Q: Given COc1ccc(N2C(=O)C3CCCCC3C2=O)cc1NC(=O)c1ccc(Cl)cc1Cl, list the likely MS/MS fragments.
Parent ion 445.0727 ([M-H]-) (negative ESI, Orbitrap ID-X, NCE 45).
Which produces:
m/z	intensité [%]	attribution
144.9609	73.9	C6H3Cl2-
256.0838	73.4	C14H12N2O3-
299.1028	100.0	C16H15N2O4-
